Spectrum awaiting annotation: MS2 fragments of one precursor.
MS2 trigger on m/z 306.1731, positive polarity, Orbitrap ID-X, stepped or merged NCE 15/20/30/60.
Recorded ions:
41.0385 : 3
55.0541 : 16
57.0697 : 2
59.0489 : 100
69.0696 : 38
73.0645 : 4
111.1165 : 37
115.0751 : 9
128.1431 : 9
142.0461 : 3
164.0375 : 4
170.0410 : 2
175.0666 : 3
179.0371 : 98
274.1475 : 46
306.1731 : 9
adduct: [M+H]+
neutral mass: 305.1661
neutral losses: CH4O (methanol) to 274.1475
formula: C14H27NO4S
smiles: COC(=O)C(C)(C)CS(=O)(=O)N1CC(C)CCCC1C
